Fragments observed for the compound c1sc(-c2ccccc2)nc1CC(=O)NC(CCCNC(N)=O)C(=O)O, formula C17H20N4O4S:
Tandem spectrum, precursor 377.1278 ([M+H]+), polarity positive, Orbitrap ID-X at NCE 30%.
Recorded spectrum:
174.0373|1.00(C10H8NS+) 360.1010|0.84(C17H18N3O4S+) 202.0322|0.71(C11H8NOS+) 201.0482|0.66(C11H9N2S+) 70.0651|0.51(C4H8N+)
220.0428|0.46 114.0550|0.28(C5H8NO2+) 115.0866|0.17(C5H11N2O+) 113.0709|0.13(C5H9N2O+) 316.1116|0.13(C16H18N3O2S+)
219.0588|0.12(C11H11N2OS+) 159.0764|0.09(C6H11N2O3+) 342.0904|0.03(C17H16N3O3S+) 176.1032|0.02(C6H14N3O3+) 133.0972|0.02(C5H13N2O2+)
